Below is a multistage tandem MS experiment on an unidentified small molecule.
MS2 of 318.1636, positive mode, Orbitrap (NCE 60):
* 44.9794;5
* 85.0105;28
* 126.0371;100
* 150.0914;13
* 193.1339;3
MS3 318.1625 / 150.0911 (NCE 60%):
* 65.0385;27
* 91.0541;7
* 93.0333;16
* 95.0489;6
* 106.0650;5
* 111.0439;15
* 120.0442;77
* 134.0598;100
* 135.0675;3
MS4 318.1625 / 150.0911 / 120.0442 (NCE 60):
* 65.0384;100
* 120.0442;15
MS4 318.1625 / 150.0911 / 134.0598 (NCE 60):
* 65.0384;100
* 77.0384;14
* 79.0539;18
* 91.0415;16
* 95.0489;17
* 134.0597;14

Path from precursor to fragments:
C17H24N3OS+, minus C8H12N2S gives C9H12NO+, minus C2H6 gives C7H6NO+
C17H24N3OS+, minus C8H12N2S gives C9H12NO+, minus CH4 gives C8H8NO+
1. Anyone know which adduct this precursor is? [M+H]+
2. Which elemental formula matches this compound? C17H23N3OS
3. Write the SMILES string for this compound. COc1ccccc1N1CCN(Cc2sc(C)nc2C)CC1
